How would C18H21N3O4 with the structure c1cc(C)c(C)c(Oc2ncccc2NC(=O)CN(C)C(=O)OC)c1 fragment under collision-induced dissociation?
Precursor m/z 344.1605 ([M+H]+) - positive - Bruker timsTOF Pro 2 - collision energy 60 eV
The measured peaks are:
high [> 30 %] | 105.070 [C8H9+], 102.055 [C4H8NO2+], 77.039 [C6H5+]
mid [5–30 %] | 241.098 [C14H13N2O2+], 185.107 [C12H13N2+], 144.081, 81.045 [C4H5N2+], 79.055 [C6H7+]
Ion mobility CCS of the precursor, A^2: 182.2
